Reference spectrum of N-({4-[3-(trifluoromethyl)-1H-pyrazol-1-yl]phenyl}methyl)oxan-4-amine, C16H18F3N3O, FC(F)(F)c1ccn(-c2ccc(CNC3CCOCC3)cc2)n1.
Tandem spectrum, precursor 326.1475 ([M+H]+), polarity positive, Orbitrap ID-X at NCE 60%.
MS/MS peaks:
strong (>30%): 225.064
medium (5-30%): 103.054 128.062 130.065 155.060 177.051 178.047 182.034 205.058
weak (<5%): 89.038 90.046 109.045 116.049 146.053 147.061 151.035
